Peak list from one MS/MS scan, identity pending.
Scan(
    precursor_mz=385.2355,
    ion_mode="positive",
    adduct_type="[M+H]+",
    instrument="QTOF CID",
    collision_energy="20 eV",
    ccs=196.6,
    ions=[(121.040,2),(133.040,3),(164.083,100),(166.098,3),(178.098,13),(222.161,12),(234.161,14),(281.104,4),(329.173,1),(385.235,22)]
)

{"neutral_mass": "384.2274", "precursor_ion": "C20H29N6O2+", "fragments": "234.161 C13H20N3O+, 178.098 C9H12N3O+, 164.083 C8H10N3O+", "formula": "C20H28N6O2", "rdbe": "10", "groups": "amide; lactam; pyridine; pyrazole", "smiles": "CNC(=O)c1cccnc1NCC1CC(=O)N(C(C)(C)C)C1c1cnn(C)c1"}
